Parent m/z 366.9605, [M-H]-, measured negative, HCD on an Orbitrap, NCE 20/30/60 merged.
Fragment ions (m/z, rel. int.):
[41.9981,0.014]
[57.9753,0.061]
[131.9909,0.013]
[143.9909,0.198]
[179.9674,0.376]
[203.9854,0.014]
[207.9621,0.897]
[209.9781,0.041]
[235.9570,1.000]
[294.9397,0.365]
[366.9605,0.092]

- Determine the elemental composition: C14H9ClN2O4S2
- PRECURSOR_FORMULA: C14H8ClN2O4S2-
- Which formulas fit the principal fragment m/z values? 294.9397 C11H4ClN2O2S2-
- 2D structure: Clc1ccc2c(c1)=C(c1sc(=S)n(CCC(=O)O)c1O)C(=O)N=2
